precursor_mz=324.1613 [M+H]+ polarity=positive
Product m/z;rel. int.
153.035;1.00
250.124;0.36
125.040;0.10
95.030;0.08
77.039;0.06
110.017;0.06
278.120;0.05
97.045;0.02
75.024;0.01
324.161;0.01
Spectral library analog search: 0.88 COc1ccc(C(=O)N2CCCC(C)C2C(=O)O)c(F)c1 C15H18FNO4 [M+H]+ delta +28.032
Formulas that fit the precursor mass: C17H22FNO4 (+2.3 ppm), C13H21N7OS (+3.7 ppm), C15H19F2N5O (-5.4 ppm); 31 CHNOPSFCl formulas within 10 ppm
Chemical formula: C17H22FNO4
Calculated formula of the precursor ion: C17H23FNO4+
Functional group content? ester; amide; methoxy; benzene ring; aryl fluoride
Suggested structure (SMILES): CCOC(=O)C1(NC(=O)c2ccc(OC)c(F)c2)CCCCC1
Instrument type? Bruker timsTOF Pro 2
Collision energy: 20/40/60 eV combined
CCS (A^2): 193.4
